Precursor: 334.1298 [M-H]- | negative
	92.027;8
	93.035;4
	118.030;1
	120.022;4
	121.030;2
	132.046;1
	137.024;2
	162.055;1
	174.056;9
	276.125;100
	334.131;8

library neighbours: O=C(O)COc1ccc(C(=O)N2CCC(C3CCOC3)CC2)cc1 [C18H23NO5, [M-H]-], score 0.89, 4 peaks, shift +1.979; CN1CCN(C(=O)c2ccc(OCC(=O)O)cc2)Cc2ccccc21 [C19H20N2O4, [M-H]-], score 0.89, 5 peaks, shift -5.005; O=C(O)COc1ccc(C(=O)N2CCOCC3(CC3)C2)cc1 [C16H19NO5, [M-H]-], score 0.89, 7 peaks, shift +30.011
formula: C17H21NO6
precursor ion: C17H20NO6-
smiles: O=C(O)COc1ccc(C(=O)N2CCOCC2C2CCCO2)cc1
instrument: Bruker timsTOF Pro 2
collision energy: 20/40/60 eV combined
ccs: 176.8
